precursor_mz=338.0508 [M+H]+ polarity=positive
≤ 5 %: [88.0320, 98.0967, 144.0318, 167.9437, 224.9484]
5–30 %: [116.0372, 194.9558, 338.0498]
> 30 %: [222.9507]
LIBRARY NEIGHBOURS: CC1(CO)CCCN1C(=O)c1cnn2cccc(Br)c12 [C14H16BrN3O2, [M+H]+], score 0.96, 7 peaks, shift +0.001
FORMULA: C14H16BrN3O2
PRECURSOR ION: C14H17BrN3O2+
RDBE: 8
GROUPS: amide, alcohol, pyridine, pyrazole, aryl bromide
SMILES: c1ccc(Br)c2c(C(=O)N3CCCC(O)CC3)cnn12
INSTRUMENT: Bruker timsTOF Pro 2
COLLISION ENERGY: 20/40/60 eV combined
CCS: 163.6
